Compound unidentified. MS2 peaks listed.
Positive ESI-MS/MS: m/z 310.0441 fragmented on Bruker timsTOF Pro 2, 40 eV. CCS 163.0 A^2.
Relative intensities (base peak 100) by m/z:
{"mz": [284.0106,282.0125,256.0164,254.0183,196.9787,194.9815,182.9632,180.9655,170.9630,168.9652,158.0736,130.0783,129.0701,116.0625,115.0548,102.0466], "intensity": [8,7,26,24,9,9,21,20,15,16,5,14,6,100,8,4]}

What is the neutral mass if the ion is [M+H]+? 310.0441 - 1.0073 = 309.0368 Da.
Allowing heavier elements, C14H16BrNO2 fits at +1.2 ppm (RDBE 7).
Working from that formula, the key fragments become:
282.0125 C12H13BrNO2+, loss of ethylene (C2H4)
254.0183 C11H13BrNO+, loss of C3H4O
194.9815 C9H8Br+, loss of C5H9NO2
180.9655 C8H6Br+, loss of C6H11NO2
168.9652 C7H6Br+, loss of C7H11NO2
158.0736 C11H10O+, loss of C3H7BrNO
130.0783 C10H10+, loss of C4H7BrNO2
129.0701 C10H9+, loss of C4H8BrNO2
Bond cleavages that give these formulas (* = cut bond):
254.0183 *N(*)C(=O)C1(c2ccc(Br)cc2)CCC1
158.0736 *C(=O)C1(c2ccc(*)cc2)CCC1
130.0783 *c1ccc(C2(*)CCC2)cc1
129.0701 *c1ccc(C2(*)CCC2)cc1
Spectrum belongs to 1-[1-(4-bromophenyl)cyclobutanecarbonyl]azetidin-3-ol (C14H16BrNO2); structure given as c1(C2(C(=O)N3CC(O)C3)CCC2)ccc(Br)cc1.
